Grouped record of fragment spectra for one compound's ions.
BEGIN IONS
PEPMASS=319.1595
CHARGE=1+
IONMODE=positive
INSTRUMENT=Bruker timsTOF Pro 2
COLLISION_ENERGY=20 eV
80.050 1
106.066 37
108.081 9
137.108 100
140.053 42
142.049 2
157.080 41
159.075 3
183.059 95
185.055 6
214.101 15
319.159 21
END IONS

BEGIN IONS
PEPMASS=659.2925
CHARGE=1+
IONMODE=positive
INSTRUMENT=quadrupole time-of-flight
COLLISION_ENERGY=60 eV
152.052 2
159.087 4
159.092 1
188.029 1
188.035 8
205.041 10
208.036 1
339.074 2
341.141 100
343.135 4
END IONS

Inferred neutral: 318.1522 from 319.1595 as [M+H]+, 318.1516 from 659.2925 as [2M+Na]+
Formula	C16H22N4OS
Fragments	from the [2M+Na]+ precursor, 341.141 C16H22N4NaOS+, 205.041 C8H10N2NaOS+
Smiles	c1cncc(C(C)N(C)C(=O)NCc2csc(C(C)C)n2)c1
